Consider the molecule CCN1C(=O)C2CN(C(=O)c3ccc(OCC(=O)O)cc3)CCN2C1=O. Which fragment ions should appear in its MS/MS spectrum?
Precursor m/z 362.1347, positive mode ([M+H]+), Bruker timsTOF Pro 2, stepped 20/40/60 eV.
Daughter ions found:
       M/Z    int [%]
=====================
    93.034          7
   121.029         49
   179.035        100
   362.135         21
Collision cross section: 189.3
